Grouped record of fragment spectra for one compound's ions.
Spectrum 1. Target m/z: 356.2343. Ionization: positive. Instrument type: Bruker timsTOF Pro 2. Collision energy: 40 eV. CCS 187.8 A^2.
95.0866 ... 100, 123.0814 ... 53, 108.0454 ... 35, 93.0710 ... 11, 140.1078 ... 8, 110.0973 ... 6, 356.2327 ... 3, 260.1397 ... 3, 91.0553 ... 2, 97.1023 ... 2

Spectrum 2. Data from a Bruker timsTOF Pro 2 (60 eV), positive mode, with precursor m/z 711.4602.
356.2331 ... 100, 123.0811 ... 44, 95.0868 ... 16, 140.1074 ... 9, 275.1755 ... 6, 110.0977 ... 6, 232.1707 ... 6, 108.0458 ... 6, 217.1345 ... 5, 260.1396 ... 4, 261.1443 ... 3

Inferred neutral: 355.2270 from 356.2343 as [M+H]+, 355.2265 from 711.4602 as [2M+H]+
1. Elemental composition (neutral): C21H29N3O2
2. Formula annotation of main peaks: from the [M+H]+ precursor, 140.1078 C8H14NO+, 123.0814 C8H11O+, 108.0454 C6H6NO+, 95.0866 C7H11+, 93.0710 C7H9+
3. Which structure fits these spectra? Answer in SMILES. Cn1cccc1C(=O)NC12CCCC1N(C(=O)C13CCCCC1C3)CC2
